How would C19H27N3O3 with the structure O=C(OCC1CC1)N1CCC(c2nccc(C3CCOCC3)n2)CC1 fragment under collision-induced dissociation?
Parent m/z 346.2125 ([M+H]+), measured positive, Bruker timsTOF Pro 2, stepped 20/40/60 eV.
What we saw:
148.1001  0.04 [C9H12N2+]
171.0920  0.08 [C11H11N2+]
185.1076  0.07 [C12H13N2+]
217.1340  0.05 [C13H17N2O+]
231.1495  0.35 [C14H19N2O+]
244.1450  0.05 [C14H18N3O+]
246.1606  0.17 [C14H20N3O+]
248.1760  0.42 [C14H22N3O+]
274.1553  1.00 [C15H20N3O2+]
292.1658  0.05 [C15H22N3O3+]
302.2230  0.23 [C18H28N3O+]
346.2129  0.66 [C19H28N3O3+]
